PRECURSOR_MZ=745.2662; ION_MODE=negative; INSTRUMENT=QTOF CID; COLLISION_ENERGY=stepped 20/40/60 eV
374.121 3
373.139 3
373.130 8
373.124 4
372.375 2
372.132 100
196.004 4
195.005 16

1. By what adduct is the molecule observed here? [2M-H]-
2. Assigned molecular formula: C15H21F2N5O2S
